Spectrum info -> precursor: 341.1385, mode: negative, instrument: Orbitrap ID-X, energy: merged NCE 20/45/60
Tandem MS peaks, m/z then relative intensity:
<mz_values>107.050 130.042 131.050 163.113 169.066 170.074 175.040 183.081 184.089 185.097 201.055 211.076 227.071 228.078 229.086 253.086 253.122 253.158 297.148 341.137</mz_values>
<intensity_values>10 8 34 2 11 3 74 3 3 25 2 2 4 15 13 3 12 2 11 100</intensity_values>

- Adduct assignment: [M-H]-
- Neutral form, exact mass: 342.1467
- Peak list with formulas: 297.148 C19H21O3-, 253.122 C17H17O2-, 229.086 C14H13O3-, 228.078 C14H12O3-, 185.097 C13H13O-, 175.040 C10H7O3-, 169.066 C12H9O-, 131.050 C9H7O-
- What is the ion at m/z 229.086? C14H13O3-
- Losses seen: CO2 (carbon dioxide) to 297.148
- Formula: C20H22O5
- Annotation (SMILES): C=CC(C)(CC1CC(C)C(=O)O1)c1c(O)c2c(C)cccc2oc1=O
